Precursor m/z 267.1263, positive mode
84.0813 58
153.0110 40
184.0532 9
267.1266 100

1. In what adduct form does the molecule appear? [M+H]+
2. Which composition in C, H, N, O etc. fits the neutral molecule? C14H19ClN2O
3. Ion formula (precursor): C14H20ClN2O+
4. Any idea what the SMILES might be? Cc1cc(C(=O)N(C)C2CCNCC2)ccc1Cl
5. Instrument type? Bruker timsTOF Pro 2
6. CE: 20 eV
7. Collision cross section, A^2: 166.6
